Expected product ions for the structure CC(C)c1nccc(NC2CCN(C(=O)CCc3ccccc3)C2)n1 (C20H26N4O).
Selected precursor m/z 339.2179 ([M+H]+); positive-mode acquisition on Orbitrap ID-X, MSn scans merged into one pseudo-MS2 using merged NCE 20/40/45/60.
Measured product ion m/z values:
{"data": [
  {"mz": 42.034, "rel_int": 3, "assignment": "C2H4N+"},
  {"mz": 68.049, "rel_int": 2, "assignment": "C4H6N+"},
  {"mz": 69.045, "rel_int": 5},
  {"mz": 70.065, "rel_int": 56, "assignment": "C4H8N+"},
  {"mz": 91.054, "rel_int": 20, "assignment": "C7H7+"},
  {"mz": 105.070, "rel_int": 33, "assignment": "C8H9+"},
  {"mz": 111.068, "rel_int": 4, "assignment": "C6H9NO+"},
  {"mz": 122.071, "rel_int": 4, "assignment": "C6H8N3+"},
  {"mz": 123.079, "rel_int": 9, "assignment": "C6H9N3+"},
  {"mz": 138.103, "rel_int": 60, "assignment": "C7H12N3+"},
  {"mz": 162.103, "rel_int": 6, "assignment": "C9H12N3+"},
  {"mz": 178.134, "rel_int": 3, "assignment": "C10H16N3+"},
  {"mz": 190.134, "rel_int": 14, "assignment": "C11H16N3+"},
  {"mz": 202.123, "rel_int": 15, "assignment": "C13H16NO+"},
  {"mz": 207.161, "rel_int": 24, "assignment": "C11H19N4+"},
  {"mz": 339.218, "rel_int": 100, "assignment": "C20H27N4O+"}
]}
